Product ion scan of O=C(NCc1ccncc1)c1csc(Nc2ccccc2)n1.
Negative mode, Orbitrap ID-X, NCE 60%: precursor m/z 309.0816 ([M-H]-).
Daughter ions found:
#1 40.0188 : 43 [C2H2N-]
#2 57.9752 : 5
#3 64.0061 : 4
#4 70.9830 : 5
#5 97.9938 : 7 [C3H2N2S-]
#6 117.0453 : 100 [C7H5N2-]
#7 141.0452 : 23
#8 175.0328 : 13 [C9H7N2S-]
